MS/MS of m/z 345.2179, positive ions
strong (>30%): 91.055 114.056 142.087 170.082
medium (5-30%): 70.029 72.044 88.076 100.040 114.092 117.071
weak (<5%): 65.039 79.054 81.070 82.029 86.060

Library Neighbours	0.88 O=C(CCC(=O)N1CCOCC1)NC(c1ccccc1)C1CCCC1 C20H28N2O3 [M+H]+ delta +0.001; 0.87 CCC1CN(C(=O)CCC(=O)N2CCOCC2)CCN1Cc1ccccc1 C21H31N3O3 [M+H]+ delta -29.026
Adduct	[M+H]+
Formula	C20H28N2O3
Precursor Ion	C20H29N2O3+
Fragments	170.082 C8H12NO3+, 142.087 C7H12NO2+, 114.056 C5H8NO2+, 91.055 C7H7+, 70.029 C3H4NO+
Smiles	c1ccc(CC2CCCC2NC(=O)CCC(=O)N2CCOCC2)cc1
Instrument	Bruker timsTOF Pro 2
Collision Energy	60 eV
Ccs	184.7
